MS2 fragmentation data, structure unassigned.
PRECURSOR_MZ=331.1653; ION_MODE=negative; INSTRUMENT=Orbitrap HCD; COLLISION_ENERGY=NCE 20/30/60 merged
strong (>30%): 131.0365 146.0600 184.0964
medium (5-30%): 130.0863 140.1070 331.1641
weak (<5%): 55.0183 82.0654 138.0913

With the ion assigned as [M-H]-, the free molecule has mass 331.1653 + 1.0073 = 332.1726.
Got 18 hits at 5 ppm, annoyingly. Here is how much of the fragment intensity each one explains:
C12H25N6O3P 0.0 ppm, 100%
C11H21FN8O3 +1.5 ppm, 100%
C16H26F2N2OS -2.5 ppm, 95%
C18H24N2O4 -3.1 ppm, 100%
Tied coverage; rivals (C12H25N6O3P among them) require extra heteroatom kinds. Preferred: C18H24N2O4, -3.1 ppm, RDBE 8.
Reading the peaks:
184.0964 C9H14NO3-, loss of C9H9NO
146.0600 C9H8NO-, loss of C9H15NO3
140.1070 C8H14NO-, loss of C10H9NO3
131.0365 C8H5NO-, loss of C10H18NO3
130.0863 C6H12NO2-, loss of C12H11NO2
Fragment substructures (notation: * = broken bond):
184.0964 *CCC(=O)NC(CC(C)C)C(=O)O
146.0600 *n1ccc2cccc(OC)c21
140.1070 *CCC(=O)NC(*)CC(C)C
131.0365 *Oc1cccc2ccn(*)c12
Our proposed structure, C(Cn1ccc2cccc(OC)c21)C(=O)NC(CC(C)C)C(=O)O, matches the formula C18H24N2O4.
Stereo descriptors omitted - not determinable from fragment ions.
